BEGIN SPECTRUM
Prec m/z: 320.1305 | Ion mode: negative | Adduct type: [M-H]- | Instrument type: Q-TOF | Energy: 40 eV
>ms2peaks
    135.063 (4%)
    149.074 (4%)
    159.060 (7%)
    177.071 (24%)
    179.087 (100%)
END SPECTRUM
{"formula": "C17H20FNO4", "fragments": "179.087 C11H12FO-, 159.060 C11H8F-, 149.074 C10H10F-", "smiles": "c1ccc(F)cc1C1(C(=O)N2CCC(C(=O)O)C2)CCOCC1"}
